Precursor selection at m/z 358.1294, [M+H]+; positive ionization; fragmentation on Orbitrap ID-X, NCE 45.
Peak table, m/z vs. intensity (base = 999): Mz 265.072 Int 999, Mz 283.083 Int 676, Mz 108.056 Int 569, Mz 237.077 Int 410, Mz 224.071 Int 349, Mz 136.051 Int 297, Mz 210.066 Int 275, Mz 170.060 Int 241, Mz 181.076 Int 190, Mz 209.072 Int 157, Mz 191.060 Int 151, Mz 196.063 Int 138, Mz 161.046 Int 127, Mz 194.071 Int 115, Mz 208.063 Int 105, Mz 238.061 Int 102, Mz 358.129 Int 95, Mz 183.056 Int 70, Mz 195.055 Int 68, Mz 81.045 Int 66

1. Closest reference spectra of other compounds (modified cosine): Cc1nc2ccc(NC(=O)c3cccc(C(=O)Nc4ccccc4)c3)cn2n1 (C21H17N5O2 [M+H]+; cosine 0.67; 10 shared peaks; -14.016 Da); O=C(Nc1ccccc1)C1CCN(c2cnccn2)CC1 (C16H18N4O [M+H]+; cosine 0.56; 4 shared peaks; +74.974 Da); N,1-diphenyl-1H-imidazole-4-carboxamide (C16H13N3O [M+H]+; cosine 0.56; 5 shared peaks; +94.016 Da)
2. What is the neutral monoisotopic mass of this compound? 357.1226
3. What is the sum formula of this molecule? C20H15N5O2
4. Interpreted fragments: 265.072 C14H9N4O2+; 237.077 C13H9N4O+; 224.071 C14H10NO2+; 209.072 C13H9N2O+; 191.060 C13H7N2+; 161.046 C7H5N4O+
5. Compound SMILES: C(=O)(Nc1ccccc1)c1cccc(C(=O)Nc2ccc3nncn3c2)c1
